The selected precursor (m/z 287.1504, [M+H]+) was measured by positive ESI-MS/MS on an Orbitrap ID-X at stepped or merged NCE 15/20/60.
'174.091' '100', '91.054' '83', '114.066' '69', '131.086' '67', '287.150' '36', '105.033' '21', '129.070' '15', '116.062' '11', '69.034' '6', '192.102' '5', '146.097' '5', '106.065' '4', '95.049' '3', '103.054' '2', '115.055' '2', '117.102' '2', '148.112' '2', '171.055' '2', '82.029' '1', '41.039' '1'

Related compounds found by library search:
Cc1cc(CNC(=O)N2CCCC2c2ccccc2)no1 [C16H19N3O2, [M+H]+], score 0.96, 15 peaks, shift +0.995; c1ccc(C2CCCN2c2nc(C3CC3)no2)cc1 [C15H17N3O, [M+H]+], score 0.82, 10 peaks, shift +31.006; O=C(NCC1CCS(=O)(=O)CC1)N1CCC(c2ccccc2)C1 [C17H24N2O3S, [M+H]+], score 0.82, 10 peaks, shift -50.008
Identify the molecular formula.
C15H18N4O2
What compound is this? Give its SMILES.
Cc1nc(CNC(=O)N2CCCC2c2ccccc2)no1
